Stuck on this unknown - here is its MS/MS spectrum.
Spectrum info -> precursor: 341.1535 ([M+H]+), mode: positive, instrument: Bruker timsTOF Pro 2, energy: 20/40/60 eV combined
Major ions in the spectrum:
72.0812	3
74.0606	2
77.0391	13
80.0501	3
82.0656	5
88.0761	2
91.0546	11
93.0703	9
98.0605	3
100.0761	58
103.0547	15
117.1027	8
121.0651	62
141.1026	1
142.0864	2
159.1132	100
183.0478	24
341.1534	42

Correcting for [M+H]+, the parent compound comes out at 341.1535 - 1.0073 = 340.1462 Da.
Entry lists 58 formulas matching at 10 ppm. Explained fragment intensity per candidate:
C15H22FN4O2P -0.6 ppm, 100%
C14H18F2N6O2 +0.9 ppm, 100%
C16H24N2O4S +1.6 ppm, 100%
C10H25N6O3PS +4.6 ppm, 95%
C9H21FN8O3S +6.1 ppm, 95%
Explained-intensity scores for C16H24N2O4S and C14H18F2N6O2 are indistinguishable; the molecular formula is C16H24N2O4S (+1.6 ppm, RDBE 6).
Sub-formulas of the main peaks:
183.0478 C9H11O2S+, loss of C7H14N2O2
159.1132 C7H15N2O2+, loss of C9H10O2S
117.1027 C5H13N2O+, loss of C11H12O3S
103.0547 C8H7+, loss of C8H18N2O4S
100.0761 C5H10NO+, loss of C11H15NO3S; methylene-morpholinium
91.0546 C7H7+, loss of C9H18N2O4S; benzyl/tropylium
82.0656 C5H8N+, loss of C11H17NO4S
77.0391 C6H5+, loss of C10H20N2O4S; phenyl
72.0812 C4H10N+, loss of C12H15NO4S
Q: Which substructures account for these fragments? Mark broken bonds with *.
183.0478 *C(C)c1ccc(S(C)(=O)=O)cc1
159.1132 *N1CCOC(CNC(C)=O)C1
117.1027 *NCC1CN(*)CCO1
103.0547 *c1ccc(C(*)C)cc1
Identity: N-({4-[1-(4-methanesulfonylphenyl)ethyl]morpholin-2-yl}methyl)acetamide, C16H24N2O4S, structure CC(=O)NCC1CN(C(C)c2ccc(S(C)(=O)=O)cc2)CCO1.
